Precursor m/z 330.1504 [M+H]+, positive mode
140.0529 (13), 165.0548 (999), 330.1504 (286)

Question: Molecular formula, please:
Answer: C19H20FNO3
Question: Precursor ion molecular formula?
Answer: C19H21FNO3+
Question: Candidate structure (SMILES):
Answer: COc1cccc(OC)c1C(=O)N1CCC(c2cccc(F)c2)C1
Question: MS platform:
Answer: Orbitrap ID-X
Question: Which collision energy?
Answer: NCE 20%
